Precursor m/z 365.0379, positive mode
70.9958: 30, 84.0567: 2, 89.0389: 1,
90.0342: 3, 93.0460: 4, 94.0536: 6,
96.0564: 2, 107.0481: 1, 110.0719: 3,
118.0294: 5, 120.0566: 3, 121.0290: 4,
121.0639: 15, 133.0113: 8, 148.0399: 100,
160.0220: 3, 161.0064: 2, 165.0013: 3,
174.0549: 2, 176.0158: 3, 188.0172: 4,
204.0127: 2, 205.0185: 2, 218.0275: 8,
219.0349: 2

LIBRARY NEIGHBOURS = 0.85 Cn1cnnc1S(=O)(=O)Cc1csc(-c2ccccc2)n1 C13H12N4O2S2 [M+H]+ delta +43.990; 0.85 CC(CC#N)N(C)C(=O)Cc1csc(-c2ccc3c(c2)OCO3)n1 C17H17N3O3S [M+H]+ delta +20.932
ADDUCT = [M+H]+
NEUTRAL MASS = 364.0300
FORMULA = C14H12N4O4S2
SMILES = Cn1ncnc1S(=O)(=O)Cc1csc(-c2ccc3c(c2)OCO3)n1
INSTRUMENT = Bruker timsTOF Pro 2
COLLISION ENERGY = 60 eV
CCS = 176.3
